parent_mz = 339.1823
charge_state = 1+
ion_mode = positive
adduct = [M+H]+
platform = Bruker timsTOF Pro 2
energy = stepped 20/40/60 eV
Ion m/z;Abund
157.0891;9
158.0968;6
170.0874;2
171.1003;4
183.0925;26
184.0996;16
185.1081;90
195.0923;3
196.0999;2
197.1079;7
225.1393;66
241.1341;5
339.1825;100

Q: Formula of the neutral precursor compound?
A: C19H22N4O2
Q: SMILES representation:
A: Cc1nc2ccccc2c(N2CC(O)C(Oc3cnn(C)c3)C2)c1C
Q: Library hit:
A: (3R,4R)-1-(2,3-dimethylquinolin-4-yl)-4-[(1-methyl-1H-pyrazol-4-yl)oxy]pyrrolidin-3-ol
